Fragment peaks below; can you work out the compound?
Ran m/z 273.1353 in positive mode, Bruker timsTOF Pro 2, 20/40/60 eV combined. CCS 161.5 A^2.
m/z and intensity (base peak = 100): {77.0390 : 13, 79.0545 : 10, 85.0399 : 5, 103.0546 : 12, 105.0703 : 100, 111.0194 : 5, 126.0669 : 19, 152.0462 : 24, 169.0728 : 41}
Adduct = [M+H]+
Neutral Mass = 272.1273
Precursor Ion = C14H17N4O2+
Fragments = 169.0728 C6H9N4O2+, 152.0462 C6H6N3O2+, 126.0669 C5H8N3O+, 105.0703 C8H9+, 103.0546 C8H7+, 85.0399 C3H5N2O+, 79.0545 C6H7+, 77.0390 C6H5+
Diagnostic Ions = 77.0390 = phenyl
Formula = C14H16N4O2
Rdbe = 9
Groups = methoxy, urea, benzene ring, pyrimidine
Smiles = n1cnc(OC)cc1NC(=O)NC(C)c1ccccc1
Name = 3-(6-methoxypyrimidin-4-yl)-1-[(1R)-1-phenylethyl]urea
